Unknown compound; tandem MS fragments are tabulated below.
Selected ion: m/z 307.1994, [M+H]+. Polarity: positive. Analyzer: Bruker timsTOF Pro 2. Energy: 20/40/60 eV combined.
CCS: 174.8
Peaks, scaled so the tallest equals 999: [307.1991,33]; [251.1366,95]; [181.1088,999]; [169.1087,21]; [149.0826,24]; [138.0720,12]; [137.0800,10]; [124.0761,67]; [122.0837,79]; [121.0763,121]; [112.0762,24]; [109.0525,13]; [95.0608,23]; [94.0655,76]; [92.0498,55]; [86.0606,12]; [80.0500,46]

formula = C13H22N8O
smiles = COC1CN(Cc2nnnn2C(C)(C)C)CC1c1c[nH]nn1
name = 1-tert-butyl-5-{[(3S,4S)-3-methoxy-4-(1H-1,2,3-triazol-4-yl)pyrrolidin-1-yl]methyl}-1H-1,2,3,4-tetrazole
